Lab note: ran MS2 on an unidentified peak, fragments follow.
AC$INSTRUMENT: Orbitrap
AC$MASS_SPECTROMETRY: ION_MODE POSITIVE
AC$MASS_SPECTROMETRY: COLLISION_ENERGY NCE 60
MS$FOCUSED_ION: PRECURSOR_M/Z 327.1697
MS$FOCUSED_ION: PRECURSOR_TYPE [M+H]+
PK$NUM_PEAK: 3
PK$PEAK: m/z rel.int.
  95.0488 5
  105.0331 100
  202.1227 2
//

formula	C19H22N2O3
smiles	COc1cccc(OCC2CCCN(C(=O)c3ccccc3)C2)n1
